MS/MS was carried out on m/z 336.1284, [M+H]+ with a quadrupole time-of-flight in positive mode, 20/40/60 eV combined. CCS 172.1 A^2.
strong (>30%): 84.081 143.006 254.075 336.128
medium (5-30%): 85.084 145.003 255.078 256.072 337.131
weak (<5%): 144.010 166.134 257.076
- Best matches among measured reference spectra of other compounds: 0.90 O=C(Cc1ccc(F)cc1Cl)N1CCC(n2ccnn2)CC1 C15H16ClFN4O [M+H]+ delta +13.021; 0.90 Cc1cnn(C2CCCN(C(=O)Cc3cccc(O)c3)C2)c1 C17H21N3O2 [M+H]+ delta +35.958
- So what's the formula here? C17H19ClFN3O
- Precursor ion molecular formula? C17H20ClFN3O+
- Annotate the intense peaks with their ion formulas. 254.075 C13H14ClFNO+; 143.006 C7H5ClF+; 84.081 C5H10N+
- Write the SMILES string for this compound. Cc1cnn(C2CCCN(C(=O)Cc3c(F)cccc3Cl)C2)c1
